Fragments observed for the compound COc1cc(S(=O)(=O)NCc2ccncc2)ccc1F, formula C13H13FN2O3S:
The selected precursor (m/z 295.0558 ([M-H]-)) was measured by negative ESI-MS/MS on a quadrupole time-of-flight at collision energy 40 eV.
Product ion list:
63.9627 73 O2S-
64.9705 345 HO2S-
78.0351 47 C5H4N-
90.0108 25 C6H2O-
105.0346 113 C7H5O-
110.0179 736 C6H3FO-
111.0254 210 C6H4FO-
125.0411 764 C7H6FO-
126.0122 406
138.0364 152
173.9796 145
189.0026 131 C7H6FO3S-
215.0629 999
CCS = 165.8
